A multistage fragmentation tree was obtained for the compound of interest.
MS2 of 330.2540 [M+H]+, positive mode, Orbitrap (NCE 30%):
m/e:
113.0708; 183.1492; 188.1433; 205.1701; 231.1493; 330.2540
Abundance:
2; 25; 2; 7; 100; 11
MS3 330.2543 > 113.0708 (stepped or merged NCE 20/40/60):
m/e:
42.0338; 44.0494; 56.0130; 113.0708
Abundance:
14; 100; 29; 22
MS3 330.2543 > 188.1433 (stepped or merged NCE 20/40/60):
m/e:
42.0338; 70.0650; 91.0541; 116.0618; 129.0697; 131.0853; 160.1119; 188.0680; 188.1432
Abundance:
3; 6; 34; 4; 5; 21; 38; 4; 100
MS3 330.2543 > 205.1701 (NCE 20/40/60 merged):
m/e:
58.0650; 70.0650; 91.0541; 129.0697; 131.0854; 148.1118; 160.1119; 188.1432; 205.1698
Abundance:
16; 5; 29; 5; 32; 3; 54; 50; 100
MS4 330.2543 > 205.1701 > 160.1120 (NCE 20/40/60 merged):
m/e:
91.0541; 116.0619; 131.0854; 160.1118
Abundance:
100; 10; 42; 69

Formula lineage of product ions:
C20H32N3O+ -(C15H23N)-> C5H9N2O+
C20H32N3O+ -(C7H14N2O)-> C13H18N+
C20H32N3O+ -(C7H11NO)-> C13H21N2+ -(C2H7N)-> C11H14N+
Q: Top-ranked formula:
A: C20H31N3O
Q: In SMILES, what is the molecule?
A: O=C(NCCCN1CCC(c2ccccc2)C1)NC1CCCCC1
